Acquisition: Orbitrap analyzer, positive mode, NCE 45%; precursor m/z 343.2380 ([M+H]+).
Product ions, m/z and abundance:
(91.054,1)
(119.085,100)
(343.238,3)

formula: C21H30N2O2
fragments: 119.085 C9H11+
groups: lactam; tertiary amine; benzene ring; piperidine; morpholine; pyrrolidine
smiles: Cc1ccc(C)c(CN2C3CCC2CC2(C3)CN(C)C(=O)C(C)O2)c1
